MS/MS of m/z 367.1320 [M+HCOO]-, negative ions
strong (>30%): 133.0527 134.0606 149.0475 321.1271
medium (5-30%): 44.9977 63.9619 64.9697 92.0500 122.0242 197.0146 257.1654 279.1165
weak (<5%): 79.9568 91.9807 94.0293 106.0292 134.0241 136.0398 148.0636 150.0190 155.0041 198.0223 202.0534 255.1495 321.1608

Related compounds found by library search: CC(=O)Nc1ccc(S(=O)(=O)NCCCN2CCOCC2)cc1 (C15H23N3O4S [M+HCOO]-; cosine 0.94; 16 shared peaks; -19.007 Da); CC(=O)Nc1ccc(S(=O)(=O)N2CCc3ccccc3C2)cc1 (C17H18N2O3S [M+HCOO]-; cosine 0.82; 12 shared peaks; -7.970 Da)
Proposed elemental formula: C16H22N2O3S
Deduce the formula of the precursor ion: C17H23N2O5S-
Label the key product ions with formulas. 321.1271 C16H21N2O3S-; 134.0606 C8H8NO-; 133.0527 C8H7NO-; 92.0500 C6H6N-; 64.9697 HO2S-
Parent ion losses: CH2O2 (formic acid from the adduct) to 321.1271
Equivalents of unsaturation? 7
Which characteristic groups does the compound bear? amide, sulfonamide, benzene ring
Report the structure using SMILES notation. CC(=O)Nc1ccc(S(=O)(=O)NCC2CC3CCC2C3)cc1
MS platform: Orbitrap ID-X
CE: 60% (normalized)
